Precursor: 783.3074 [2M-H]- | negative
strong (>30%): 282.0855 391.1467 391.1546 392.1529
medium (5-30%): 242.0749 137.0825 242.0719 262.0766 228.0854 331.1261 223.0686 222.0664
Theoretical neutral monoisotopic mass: 392.1572
Empirical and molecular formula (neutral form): C18H19F3N6O
Determine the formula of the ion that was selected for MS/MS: C36H37F6N12O2-
Fragmentation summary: 137.0825 C6H9N4-
Deduced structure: CCc1nc(CN2CCC(c3nc(-c4ccccc4)no3)(C(F)(F)F)C2)n[nH]1
Instrument: Bruker timsTOF Pro 2
Collision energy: 60 eV
Collision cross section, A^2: 262.2
